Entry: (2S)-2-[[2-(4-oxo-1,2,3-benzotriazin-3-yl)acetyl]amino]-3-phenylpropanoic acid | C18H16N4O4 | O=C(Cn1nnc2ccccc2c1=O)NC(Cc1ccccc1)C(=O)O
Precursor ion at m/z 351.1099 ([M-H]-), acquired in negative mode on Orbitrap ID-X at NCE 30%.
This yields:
strong (>30%): 118.0659 132.0452 147.0448 160.0401 164.0713
medium (5-30%): 41.9981 102.0345 116.0502 120.0451 146.0357 158.0245 164.0352
weak (<5%): 72.0087 91.0549 131.0373 144.0452 146.0242 158.0609 175.0510 190.0507
